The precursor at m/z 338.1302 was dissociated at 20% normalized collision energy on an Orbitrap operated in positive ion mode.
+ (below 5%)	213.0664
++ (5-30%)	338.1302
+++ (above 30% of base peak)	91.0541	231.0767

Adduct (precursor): [M+H]+
Which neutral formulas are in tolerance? C19H16FN3O2 (+0.8 ppm), C10H19N5O8 (-1.3 ppm), C14H17ClFN7 (+3.3 ppm), C22H15N3O (+4.2 ppm); 31 CHNOPSFCl formulas within 5 ppm
What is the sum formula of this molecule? C19H16FN3O2
Note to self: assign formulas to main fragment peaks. 91.0541 C7H7+
Deduced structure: CN(C(=O)c1ccc(=O)n(Cc2ccccc2)n1)c1ccc(F)cc1
